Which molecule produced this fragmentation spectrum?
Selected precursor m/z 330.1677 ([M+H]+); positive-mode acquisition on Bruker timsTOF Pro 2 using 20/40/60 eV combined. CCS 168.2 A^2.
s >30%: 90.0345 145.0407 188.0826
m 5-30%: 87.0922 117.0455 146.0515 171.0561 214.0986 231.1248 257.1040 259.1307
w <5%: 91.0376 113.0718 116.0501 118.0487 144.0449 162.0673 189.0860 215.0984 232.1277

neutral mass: 329.1600
fragments: 214.0986 C12H12N3O+, 90.0345 C6H4N+, 87.0922 C4H11N2+
formula: C15H19N7O2
rdbe: 10
groups: amide; urea; benzene ring; piperazine
smiles: CCNC(=O)N1CCN(C(=O)c2ccccc2-n2cnnn2)CC1
name: N-ethyl-4-[2-(1H-1,2,3,4-tetrazol-1-yl)benzoyl]piperazine-1-carboxamide
